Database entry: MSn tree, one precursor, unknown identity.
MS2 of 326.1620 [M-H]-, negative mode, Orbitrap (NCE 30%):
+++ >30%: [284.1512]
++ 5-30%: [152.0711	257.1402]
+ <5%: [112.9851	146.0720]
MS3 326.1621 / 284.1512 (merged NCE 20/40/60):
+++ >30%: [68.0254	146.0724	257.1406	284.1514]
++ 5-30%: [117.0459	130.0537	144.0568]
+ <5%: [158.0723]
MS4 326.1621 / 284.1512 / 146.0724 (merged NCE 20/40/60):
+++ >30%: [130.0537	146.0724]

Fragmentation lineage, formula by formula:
C17H20N5O2-, minus C2H2O gives C15H18N5O-, minus C7H10N2O gives C8H8N3-
- Empirical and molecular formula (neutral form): C17H21N5O2
- Best-matching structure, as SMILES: CC(=O)N1CCCCC1C(=O)NCc1cccc(-n2cncn2)c1
